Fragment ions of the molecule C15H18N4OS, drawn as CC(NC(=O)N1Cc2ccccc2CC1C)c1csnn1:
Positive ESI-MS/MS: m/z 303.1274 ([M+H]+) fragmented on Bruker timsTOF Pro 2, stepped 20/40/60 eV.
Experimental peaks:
big peaks: 91.0552 [C7H7+],131.0863 [C10H11+],174.0922 [C11H12NO+] | mid-size peaks: 115.0552 [C9H7+],116.0628 [C9H8+],129.0708 [C10H9+],148.1130 [C10H14N+],303.1284 [C15H19N4OS+]
Ion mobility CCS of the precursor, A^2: 170.8
